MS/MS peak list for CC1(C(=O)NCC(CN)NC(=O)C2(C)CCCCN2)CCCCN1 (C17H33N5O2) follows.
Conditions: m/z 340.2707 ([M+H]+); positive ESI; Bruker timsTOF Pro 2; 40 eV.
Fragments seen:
|m/z|Relative intensity [%]|
|-----|-----|
|98.097|100|
|100.088|5|
|197.177|3|
|215.188|7|
|225.172|6|
